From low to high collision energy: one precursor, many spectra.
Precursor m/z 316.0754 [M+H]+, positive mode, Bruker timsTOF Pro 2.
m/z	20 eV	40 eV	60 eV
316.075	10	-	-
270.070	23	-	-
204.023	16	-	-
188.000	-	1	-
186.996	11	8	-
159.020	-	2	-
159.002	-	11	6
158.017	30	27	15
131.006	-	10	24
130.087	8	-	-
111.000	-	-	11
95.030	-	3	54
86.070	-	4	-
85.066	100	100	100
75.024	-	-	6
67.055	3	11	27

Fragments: 270.070 C13H14ClFNO2+; 204.023 C8H8ClFNO2+; 186.996 C8H5ClFO2+; 159.002 C7H5ClFO+; 158.017 C7H6ClFN+; 131.006 C6H5ClF+; 111.000 C6H4Cl+; 95.030 C6H4F+
Formula: C14H15ClFNO4
Smiles: O=C(NC(C(=O)O)c1ccc(Cl)c(F)c1)C1CCCCO1
